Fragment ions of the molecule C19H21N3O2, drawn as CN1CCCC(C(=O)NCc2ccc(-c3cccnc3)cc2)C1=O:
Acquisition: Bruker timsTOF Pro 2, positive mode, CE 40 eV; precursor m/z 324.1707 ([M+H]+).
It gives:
strong (>30%): 168.0814 [C12H10N+] 211.0874 [C13H11N2O+]
medium (5-30%): 167.0742 [C12H9N+]
weak (<5%): 185.1086 [C12H13N2+]
CCS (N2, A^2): 193.0
